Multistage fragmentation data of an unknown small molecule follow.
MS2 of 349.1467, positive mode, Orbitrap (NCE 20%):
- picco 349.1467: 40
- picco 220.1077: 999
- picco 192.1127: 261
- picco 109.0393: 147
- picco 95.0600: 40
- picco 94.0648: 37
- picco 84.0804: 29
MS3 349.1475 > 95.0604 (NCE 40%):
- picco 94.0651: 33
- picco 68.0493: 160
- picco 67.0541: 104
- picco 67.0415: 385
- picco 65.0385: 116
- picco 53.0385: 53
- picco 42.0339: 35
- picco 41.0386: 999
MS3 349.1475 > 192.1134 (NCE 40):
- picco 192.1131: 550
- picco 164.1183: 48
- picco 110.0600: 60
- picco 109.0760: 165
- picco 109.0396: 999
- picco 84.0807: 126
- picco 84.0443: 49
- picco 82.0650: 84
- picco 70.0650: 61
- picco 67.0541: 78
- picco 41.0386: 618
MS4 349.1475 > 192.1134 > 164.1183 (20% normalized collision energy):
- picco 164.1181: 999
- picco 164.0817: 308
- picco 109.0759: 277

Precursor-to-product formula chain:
C17H19F2N4O2+ -(C12H12F2N2O2)-> C5H7N2+
C17H19F2N4O2+ -(C7H5F2NO)-> C10H14N3O+ -(CO)-> C9H14N3+
- Ion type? [M+H]+
- Which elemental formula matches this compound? C17H18F2N4O2
- Output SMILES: C1C(c2nc(C3CC3)no2)CCCN1C(=O)Nc1cc(F)ccc1F
